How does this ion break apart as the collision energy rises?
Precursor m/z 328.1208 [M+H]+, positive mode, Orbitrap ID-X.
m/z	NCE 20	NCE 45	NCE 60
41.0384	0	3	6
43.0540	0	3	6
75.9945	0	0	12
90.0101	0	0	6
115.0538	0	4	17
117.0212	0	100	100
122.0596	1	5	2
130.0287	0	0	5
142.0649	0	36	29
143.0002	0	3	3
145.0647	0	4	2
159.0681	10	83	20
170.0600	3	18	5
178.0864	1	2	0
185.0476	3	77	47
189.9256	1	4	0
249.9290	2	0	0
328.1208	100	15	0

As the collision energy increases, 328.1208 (C18H19ClN3O+) gives way to 117.0212 (C4H6ClN2+) as the dominant ion.
Peak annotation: 185.0476 C8H10ClN2O+, 170.0600 C11H8NO+, 159.0681 C7H12ClN2+, 142.0649 C10H8N+, 117.0212 C4H6ClN2+
Determine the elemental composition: C18H18ClN3O
Give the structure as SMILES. CCCc1nn(C)c(C(=O)Nc2cccc3ccccc23)c1Cl
